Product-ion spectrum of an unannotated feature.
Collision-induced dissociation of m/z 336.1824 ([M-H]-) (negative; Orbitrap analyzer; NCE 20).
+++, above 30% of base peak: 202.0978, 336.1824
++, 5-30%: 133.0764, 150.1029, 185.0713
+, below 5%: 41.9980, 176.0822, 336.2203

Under [M-H]-, neutral M equals 336.1824 + 1.0073 = 337.1897 Da.
Candidates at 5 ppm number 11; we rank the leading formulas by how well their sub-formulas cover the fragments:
C19H23N5O -1.7 ppm, 100%
C11H25ClFN9 -2.6 ppm, 81%
C14H23F4N5 +2.1 ppm, 29%
C11H27N7O3S +0.2 ppm, 21%
C18H27NO5 +2.2 ppm, 5%
m/z 41.9980 fits CNO- from C19H23N5O but has no sub-formula in C11H25ClFN9.
On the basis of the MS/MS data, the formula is C19H23N5O (-1.7 ppm; 11 rings and double bonds).
Product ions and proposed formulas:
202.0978 C11H12N3O-, loss of C8H10N2
185.0713 C11H9N2O-, loss of C8H13N3
150.1029 C8H12N3-, loss of C11H10N2O
133.0764 C8H9N2-, loss of C11H13N3O
41.9980 CNO-, loss of C18H22N4; cyanate
Structure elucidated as CCc1nc2ccccc2n1CC(=O)N1CCCCC1c1ncc[nH]1; its formula is C19H23N5O.
